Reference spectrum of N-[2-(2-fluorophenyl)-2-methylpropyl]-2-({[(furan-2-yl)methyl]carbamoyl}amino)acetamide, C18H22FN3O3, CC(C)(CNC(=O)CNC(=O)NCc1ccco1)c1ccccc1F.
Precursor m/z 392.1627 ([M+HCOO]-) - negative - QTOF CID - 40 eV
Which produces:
146.098(100%) (C10H12N-) / 179.047(14%) (C8H7N2O3-) / 203.119(4%) (C12H15N2O-)
